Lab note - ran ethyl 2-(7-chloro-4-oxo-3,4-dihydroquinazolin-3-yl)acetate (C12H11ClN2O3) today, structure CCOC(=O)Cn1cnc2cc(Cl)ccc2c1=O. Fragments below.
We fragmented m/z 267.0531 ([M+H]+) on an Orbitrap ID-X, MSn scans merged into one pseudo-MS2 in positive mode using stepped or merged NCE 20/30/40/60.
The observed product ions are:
[
  90.0338(0.08)
  98.9996(0.10)
  100.0181(0.10)
  126.0104(0.11)
  129.0101(0.03)
  138.0105(0.06)
  154.0053(0.12)
  163.0057(0.07) C8H4ClN2+
  163.9897(0.12) C8H3ClNO+
  164.0009(0.05)
  166.0055(0.05)
  181.0163(0.79) C8H6ClN2O+
  182.0003(0.14)
  195.0320(0.02) C9H8ClN2O+
  239.0218(1.00) C10H8ClN2O3+
  267.0532(0.62) C12H12ClN2O3+
]
